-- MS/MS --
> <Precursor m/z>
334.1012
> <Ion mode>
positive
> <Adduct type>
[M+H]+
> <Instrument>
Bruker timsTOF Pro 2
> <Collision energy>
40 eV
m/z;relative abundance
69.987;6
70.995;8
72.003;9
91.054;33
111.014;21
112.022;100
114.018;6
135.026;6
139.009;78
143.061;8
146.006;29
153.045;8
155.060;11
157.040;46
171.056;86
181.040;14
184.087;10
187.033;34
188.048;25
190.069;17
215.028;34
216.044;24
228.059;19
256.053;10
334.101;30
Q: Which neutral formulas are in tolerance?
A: C19H15N3OS (+1.0 ppm), C11H11N9O4 (+1.6 ppm), C18H17ClFNO2 (+2.2 ppm), C13H18Cl2FN5 (+4.8 ppm), C14H21FNO3PS (-7.4 ppm); 73 CHNOPSFCl formulas within 10 ppm
Q: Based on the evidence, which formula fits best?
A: C19H15N3OS
Q: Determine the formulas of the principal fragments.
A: 228.059 C12H10N3S+; 215.028 C11H7N2OS+; 190.069 C11H12NS+; 187.033 C10H7N2S+; 139.009 C6H5NOS+; 112.022 C5H6NS+; 111.014 C5H5NS+; 91.054 C7H7+
Q: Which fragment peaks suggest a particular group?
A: 91.054 = benzyl/tropylium
Q: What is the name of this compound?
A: 2-benzyl-N-(3-cyanophenyl)-4-methyl-1,3-thiazole-5-carboxamide
Q: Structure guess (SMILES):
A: Cc1nc(Cc2ccccc2)sc1C(=O)Nc1cccc(C#N)c1
